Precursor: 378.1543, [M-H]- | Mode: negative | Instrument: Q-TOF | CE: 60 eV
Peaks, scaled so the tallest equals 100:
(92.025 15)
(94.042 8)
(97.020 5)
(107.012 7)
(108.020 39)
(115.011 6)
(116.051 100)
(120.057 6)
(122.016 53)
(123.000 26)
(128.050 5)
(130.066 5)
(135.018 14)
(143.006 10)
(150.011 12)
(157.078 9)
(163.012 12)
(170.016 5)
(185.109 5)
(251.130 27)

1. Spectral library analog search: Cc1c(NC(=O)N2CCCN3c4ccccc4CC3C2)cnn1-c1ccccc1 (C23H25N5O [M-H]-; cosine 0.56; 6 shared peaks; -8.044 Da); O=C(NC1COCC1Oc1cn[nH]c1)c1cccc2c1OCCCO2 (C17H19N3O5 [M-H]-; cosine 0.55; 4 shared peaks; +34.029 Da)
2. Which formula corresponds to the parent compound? C18H20F3N5O
3. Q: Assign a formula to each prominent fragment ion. 150.011 C6HFN3O-; 130.066 C9H8N-; 122.016 C5HFN3-; 120.057 C6H6N3-; 116.051 C8H6N-; 108.020 C4H2N3O-; 94.042 C4H4N3-; 92.025 C4H2N3-
4. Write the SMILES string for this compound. O=C(Nc1cnn(CC(F)(F)F)c1)N1CCCN2c3ccccc3CC2C1
